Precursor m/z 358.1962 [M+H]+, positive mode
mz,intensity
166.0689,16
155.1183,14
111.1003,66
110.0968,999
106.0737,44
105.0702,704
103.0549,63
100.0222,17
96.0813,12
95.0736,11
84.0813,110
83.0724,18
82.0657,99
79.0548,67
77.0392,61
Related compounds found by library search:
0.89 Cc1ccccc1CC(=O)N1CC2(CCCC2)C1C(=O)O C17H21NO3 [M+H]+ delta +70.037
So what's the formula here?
C20H27N3OS
Signature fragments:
84.0813 = tetrahydropyridinium (piperidine type), 77.0392 = phenyl
Annotation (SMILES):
Cc1csc(C2CCCCN2C(C)C(=O)NC(C)c2ccccc2)n1
Instrument:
Bruker timsTOF Pro 2
CE:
60 eV
